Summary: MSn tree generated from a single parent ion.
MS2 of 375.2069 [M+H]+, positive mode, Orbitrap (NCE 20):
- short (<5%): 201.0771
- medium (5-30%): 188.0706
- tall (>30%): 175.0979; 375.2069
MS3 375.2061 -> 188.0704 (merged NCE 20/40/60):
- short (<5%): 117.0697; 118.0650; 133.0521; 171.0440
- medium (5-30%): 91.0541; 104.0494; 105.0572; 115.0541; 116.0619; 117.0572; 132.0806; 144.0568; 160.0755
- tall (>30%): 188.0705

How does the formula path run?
C24H27N2O2+ -(C13H17N)-> C11H10NO2+
Molecular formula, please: C24H26N2O2. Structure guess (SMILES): O=C1CCCc2cc(C(=O)N3CC(c4ccccc4)C4CCCC43)ccc2N1.
